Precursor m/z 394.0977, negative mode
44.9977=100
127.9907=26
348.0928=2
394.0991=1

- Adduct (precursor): [M+HCOO]-
- Neutral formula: C17H17ClFN3O2
- Which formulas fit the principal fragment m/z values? 127.9907 C5H3ClNO-
- Loss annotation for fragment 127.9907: C13H15FN2O3
- Structure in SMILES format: O=C(NCc1ccc(F)cc1)N1CCC(Oc2ccncc2Cl)C1
- Instrument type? Orbitrap ID-X, MSn scans merged into one pseudo-MS2
- Which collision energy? stepped or merged NCE 15/20/40/60
